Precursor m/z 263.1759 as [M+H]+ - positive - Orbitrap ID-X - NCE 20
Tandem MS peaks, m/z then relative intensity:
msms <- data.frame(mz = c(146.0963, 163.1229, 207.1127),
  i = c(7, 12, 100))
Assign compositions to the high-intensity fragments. 207.1127 C11H15N2O2+; 163.1229 C10H15N2+; 146.0963 C10H12N+. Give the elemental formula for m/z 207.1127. C11H15N2O2+. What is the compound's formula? C15H22N2O2. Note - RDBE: 6. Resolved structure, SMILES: CC(C)(C)OC(=O)NC1CNCC1c1ccccc1.
